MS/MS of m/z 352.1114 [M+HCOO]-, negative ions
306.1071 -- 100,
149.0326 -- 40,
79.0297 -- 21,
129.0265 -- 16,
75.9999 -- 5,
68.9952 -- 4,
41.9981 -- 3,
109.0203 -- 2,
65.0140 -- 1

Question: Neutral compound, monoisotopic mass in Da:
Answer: 307.1144
Question: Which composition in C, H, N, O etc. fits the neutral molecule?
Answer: C12H16F3N3O3
Question: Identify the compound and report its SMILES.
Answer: Cc1c(C(=O)NC2(CCO)CCOC2)n[nH]c1C(F)(F)F
Question: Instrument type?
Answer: Orbitrap ID-X
Question: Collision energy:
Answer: NCE 15/20/60 merged
